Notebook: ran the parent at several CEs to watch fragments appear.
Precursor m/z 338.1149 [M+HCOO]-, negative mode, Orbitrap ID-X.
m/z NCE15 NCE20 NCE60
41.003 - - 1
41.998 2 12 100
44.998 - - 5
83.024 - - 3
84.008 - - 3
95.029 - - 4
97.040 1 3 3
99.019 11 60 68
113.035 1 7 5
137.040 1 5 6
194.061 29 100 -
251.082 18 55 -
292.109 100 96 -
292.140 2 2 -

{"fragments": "41.998 CNO-", "formula": "C14H16FN3O3", "smiles": "Cc1nocc1NC(=O)NCC(C)(O)c1ccc(F)cc1"}
